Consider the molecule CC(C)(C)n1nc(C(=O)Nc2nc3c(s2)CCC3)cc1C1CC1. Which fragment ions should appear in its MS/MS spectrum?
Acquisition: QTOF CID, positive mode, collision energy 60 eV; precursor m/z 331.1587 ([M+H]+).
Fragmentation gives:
W [below 5%] | 79.054, 82.066, 97.011, 134.072, 143.045, 167.028, 257.086
M [5-30%] | 80.050, 99.027
S [above 30% of base peak] | 77.039, 135.056, 141.049
Ion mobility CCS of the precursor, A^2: 185.6
